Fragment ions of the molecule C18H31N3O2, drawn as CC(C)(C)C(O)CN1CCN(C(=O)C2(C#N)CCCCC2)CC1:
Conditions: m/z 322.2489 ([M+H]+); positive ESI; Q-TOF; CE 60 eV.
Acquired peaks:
strong (>30%): 81.071 [C6H9+] 205.134 [C12H17N2O+]
medium (5-30%): 79.055 [C6H7+] 108.081 [C7H10N+] 179.118 [C10H15N2O+] 97.077 [C5H9N2+] 98.084 [C5H10N2+] 152.108 [C9H14NO+]
CCS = 188.1
